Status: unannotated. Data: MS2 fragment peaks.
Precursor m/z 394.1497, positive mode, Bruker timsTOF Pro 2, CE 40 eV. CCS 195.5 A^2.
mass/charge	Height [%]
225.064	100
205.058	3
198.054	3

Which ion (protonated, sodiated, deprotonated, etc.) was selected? [M+H]+
Suggest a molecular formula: C18H18F3N5O2
Write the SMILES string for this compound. Cc1noc(C2COCCN2Cc2cnn(-c3ccc(C(F)(F)F)cc3)c2)n1
